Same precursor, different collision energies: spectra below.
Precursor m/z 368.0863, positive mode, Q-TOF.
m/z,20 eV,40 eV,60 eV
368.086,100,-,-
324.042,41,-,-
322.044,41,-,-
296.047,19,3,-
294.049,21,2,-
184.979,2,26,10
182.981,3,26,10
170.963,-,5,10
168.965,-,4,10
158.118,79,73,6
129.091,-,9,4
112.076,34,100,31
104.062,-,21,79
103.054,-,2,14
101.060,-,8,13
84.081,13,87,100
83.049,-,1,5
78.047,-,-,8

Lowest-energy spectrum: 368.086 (C17H23BrNO3+) on top. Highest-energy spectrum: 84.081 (C5H10N+) on top.
adduct	[M+H]+
fragments	322.044 C15H17BrNO2+, 294.049 C14H17BrNO+, 182.981 C8H8Br+, 168.965 C7H6Br+, 158.118 C8H16NO2+, 112.076 C6H10NO+, 104.062 C8H8+, 101.060 C5H9O2+
formula	C17H22BrNO3
smiles	CCOC(=O)C1CCCN(C(=O)CCc2cccc(Br)c2)C1
